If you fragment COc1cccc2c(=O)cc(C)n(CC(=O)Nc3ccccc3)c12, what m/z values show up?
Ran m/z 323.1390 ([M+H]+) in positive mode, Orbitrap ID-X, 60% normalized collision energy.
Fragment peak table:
# S (30-100%)
190.0864 [C11H12NO2+]	175.0629 [C10H9NO2+]
# M (5-30%)
106.0649 [C7H8N+]
# W (0-5%)
79.0540 [C6H7+]	91.0540
